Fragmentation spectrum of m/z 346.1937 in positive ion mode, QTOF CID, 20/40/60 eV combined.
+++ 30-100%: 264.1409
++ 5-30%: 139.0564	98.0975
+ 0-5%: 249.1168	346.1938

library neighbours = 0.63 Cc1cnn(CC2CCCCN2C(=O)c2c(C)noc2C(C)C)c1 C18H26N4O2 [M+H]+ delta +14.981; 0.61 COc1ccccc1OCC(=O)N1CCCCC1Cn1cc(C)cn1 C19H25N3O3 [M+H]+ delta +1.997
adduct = [M+H]+
neutral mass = 345.1853
formula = C19H24FN3O2
fragments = 264.1409 C15H19FNO2+; 249.1168 C14H16FNO2+; 139.0564 C8H8FO+; 98.0975 C6H12N+
groups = amide, methoxy, benzene ring, piperidine, pyrazole, aryl fluoride
smiles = COc1ccc(CC(=O)N2CCCCC2Cn2cc(C)cn2)cc1F
